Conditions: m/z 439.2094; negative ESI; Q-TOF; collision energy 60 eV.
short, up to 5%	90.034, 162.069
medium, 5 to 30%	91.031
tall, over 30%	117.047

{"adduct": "[M+HCOO]-", "neutral_mass": "394.2117", "candidate_formulas": "C21H26N6O2 (-1.3 ppm), C18H32F2N2O3S (+2.6 ppm), C13H30F4N6OS (-6.6 ppm), C17H31F5O4 (-7.7 ppm); 65 CHNOPSFCl formulas within 10 ppm", "formula": "C21H26N6O2", "precursor_ion": "C22H27N6O4-", "fragments": "162.069 C8H8N3O-, 117.047 C7H5N2-, 91.031 C5H3N2-, 90.034 C6H4N-", "groups": "amide; lactam; pyridine; imidazole; pyrazole", "smiles": "Cn1cc(C2C(CNC(=O)c3ccn4cncc4c3)CC(=O)N2C(C)(C)C)cn1"}
